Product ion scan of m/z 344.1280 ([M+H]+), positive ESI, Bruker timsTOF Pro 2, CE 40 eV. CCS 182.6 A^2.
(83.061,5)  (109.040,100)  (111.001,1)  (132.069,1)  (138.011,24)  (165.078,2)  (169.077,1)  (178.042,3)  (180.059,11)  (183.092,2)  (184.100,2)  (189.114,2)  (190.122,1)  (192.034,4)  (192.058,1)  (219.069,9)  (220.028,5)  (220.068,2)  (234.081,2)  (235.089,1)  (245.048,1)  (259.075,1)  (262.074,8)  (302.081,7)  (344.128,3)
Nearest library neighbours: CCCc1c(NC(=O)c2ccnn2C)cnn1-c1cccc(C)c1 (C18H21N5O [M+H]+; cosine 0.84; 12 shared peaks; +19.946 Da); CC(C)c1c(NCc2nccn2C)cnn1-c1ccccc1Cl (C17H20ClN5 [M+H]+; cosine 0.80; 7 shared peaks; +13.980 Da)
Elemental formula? C17H18ClN5O
Predicted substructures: amide; benzene ring; pyrazole; aryl chloride
What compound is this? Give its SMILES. CC(C)c1c(NC(=O)c2ccnn2C)cnn1-c1ccccc1Cl
